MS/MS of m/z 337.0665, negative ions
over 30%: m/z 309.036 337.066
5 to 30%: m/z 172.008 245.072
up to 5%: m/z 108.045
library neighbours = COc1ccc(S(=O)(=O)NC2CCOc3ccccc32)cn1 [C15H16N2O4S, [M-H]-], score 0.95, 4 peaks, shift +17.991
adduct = [M-H]-
formula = C15H15FN2O4S
fragments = 309.036 C13H10FN2O4S-; 172.008 C6H6NO3S-
groups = methoxy, sulfonamide, benzene ring, pyridine, aryl fluoride
smiles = COc1ccc(S(=O)(=O)NC2CCOc3ccc(F)cc32)cn1
instrument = Bruker timsTOF Pro 2
collision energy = 20 eV
ccs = 185.5
